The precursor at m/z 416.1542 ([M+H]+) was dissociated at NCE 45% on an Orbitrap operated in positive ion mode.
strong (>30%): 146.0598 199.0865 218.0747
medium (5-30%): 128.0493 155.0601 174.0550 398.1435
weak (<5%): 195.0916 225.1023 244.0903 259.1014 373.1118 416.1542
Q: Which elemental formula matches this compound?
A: C23H21N5OS
Q: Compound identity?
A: 2-{4-[5-(4-METHYL-1,3-THIAZOL-2-YL)PYRIDIN-2-YL]PIPERAZINE-1-CARBONYL}QUINOLINE
Q: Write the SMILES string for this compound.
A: c1cc2ccccc2nc1C(=O)N1CCN(c2ccc(-c3nc(C)cs3)cn2)CC1
